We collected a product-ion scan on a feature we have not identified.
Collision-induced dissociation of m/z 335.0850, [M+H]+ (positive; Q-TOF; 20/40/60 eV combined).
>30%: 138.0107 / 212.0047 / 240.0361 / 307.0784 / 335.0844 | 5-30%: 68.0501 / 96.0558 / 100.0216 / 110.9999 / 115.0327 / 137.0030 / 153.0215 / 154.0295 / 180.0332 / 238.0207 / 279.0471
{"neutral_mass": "334.0767", "precursor_ion": "C14H16ClN6S+", "fragments": "240.0361 C10H11ClN3S+, 238.0207 C10H9ClN3S+, 212.0047 C8H7ClN3S+, 180.0332 C6H6N5S+, 110.9999 C6H4Cl+, 96.0558 C4H6N3+", "formula": "C14H15ClN6S", "rdbe": "10", "groups": "thioether, benzene ring, aryl chloride", "smiles": "n1nc(CCSc2nnc(-c3cccc(Cl)c3)n2CC)c[nH]1"}
